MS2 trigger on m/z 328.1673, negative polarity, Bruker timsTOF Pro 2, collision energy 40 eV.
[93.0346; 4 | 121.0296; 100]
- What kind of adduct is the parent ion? [M-H]-
- Which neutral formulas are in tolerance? C18H23N3O3 (+1.9 ppm), C13H29FNO5P (-6.6 ppm), C13H21F2N7O (-9.1 ppm), C16H22F3N3O (+9.4 ppm), C15H24F5NO (-9.8 ppm); 35 CHNOPSFCl formulas within 10 ppm
- Formula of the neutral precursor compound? C18H23N3O3
- IHD? 9
- Identity: 4-[1-(butan-2-yl)-5-methyl-1H-pyrazole-4-carbonyl]-2,3,4,5-tetrahydro-1,4-benzoxazepin-8-ol
- Top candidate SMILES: C1CN(C(=O)c2cnn(C(C)CC)c2C)Cc2ccc(O)cc2O1
